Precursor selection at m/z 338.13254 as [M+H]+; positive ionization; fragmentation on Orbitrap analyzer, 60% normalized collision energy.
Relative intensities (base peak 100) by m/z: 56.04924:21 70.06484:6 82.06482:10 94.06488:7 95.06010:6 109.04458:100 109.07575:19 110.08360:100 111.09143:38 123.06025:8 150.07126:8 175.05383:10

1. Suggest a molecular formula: C16H20FN3O2S
2. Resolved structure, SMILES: Cc1nn(C)c(C)c1S(=O)(=O)N(Cc1ccccc1F)C1CC1
